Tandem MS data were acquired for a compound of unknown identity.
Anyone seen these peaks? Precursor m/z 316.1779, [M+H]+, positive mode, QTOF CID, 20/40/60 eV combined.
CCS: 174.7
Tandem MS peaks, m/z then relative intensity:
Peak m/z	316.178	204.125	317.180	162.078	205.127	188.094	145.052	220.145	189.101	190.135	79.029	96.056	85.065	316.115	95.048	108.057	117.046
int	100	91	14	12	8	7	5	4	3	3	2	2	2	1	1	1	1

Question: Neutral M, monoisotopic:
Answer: 315.1695
Question: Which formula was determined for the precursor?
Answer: C16H22N5O2+
Question: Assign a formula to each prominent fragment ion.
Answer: 220.145 C12H18N3O+, 204.125 C10H14N5+, 188.094 C9H10N5+, 162.078 C7H8N5+, 145.052 C7H5N4+
Question: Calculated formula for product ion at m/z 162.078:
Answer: C7H8N5+
Question: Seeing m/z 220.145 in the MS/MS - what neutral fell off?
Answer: C4H4N2O
Question: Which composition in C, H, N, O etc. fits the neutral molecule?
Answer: C16H21N5O2
Question: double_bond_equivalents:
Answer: 9
Question: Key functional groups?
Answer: amide, pyrazole, pyrimidine
Question: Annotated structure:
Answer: CC(C)c1cc(NC(=O)C2CCCOC2)n(-c2ncccn2)n1
